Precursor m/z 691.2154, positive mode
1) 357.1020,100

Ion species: [2M+Na]+
What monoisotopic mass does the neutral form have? 334.1129
What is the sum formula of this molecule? C17H16F2N2O3
Which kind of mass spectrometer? Bruker timsTOF Pro 2
Which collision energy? 20/40/60 eV combined
Collision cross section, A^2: 253.7
